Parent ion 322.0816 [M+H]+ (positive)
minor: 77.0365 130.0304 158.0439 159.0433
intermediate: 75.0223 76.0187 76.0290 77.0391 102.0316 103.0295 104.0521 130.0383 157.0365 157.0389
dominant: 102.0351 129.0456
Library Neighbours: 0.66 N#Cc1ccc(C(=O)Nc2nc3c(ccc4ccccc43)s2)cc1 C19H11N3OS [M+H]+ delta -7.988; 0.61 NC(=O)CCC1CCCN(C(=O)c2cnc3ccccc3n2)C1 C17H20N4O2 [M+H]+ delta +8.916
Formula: C17H11N3O4
Precursor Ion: C17H12N3O4+
Fragments: 157.0389 C9H5N2O+; 130.0304 C8H4NO+; 129.0456 C8H5N2+; 104.0521 C7H6N+; 103.0295 C6H3N2+; 102.0351 C7H4N+; 77.0391 C6H5+; 75.0223 C6H3+
Diagnostic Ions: 77.0391 = phenyl
Smiles: c1cc(C#N)ccc1OCC(=O)Nc1cccc2c1C(=O)NC2=O
Name: 2-(4-cyanophenoxy)-N-(1,3-dioxo-2,3-dihydro-1H-isoindol-4-yl)acetamide
Instrument: Bruker timsTOF Pro 2
Collision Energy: 60 eV
Ccs: 178.7
